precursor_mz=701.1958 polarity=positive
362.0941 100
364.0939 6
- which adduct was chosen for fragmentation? [2M+Na]+
- Assigned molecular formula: C18H17N3O2S
- MS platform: Bruker timsTOF Pro 2
- Collision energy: 20 eV
- CCS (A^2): 273.7
